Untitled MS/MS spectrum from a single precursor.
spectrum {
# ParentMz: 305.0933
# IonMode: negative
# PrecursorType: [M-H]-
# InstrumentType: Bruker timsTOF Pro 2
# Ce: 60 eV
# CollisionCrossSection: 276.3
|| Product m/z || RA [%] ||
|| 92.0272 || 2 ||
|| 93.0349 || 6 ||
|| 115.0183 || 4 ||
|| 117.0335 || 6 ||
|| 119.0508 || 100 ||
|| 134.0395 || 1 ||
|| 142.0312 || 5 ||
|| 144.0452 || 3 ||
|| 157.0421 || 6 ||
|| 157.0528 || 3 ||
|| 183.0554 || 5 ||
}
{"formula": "C18H14N2O3", "smiles": "c1cc(CCc2nc(-c3cc4ccccc4o3)no2)ccc1O", "name": "4-{2-[3-(1-benzofuran-2-yl)-1,2,4-oxadiazol-5-yl]ethyl}phenol"}
